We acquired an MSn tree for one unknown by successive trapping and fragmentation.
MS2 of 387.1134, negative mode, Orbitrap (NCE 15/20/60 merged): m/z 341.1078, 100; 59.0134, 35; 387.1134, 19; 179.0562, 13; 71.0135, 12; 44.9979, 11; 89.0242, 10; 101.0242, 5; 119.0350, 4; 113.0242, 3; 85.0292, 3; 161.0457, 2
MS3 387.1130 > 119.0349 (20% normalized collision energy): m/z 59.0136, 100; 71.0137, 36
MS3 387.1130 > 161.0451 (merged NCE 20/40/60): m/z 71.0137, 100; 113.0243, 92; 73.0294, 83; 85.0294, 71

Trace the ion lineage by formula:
C13H23O13- -(C9H16O9)-> C4H7O4-
C13H23O13- -(C7H14O8)-> C6H9O5-
- In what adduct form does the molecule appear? [M+HCOO]-
- Predicted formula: C12H22O11
- NP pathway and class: Carbohydrates > Saccharides > Disaccharides
- Deduced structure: OCC1OC(OC2OC(CO)C(O)C(O)C2O)C(O)C(O)C1O
- Record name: trehalose
- In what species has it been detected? Caenorhabditis elegans, Streptomyces coelicolor, Streptomyces albidoflavus and 4 more
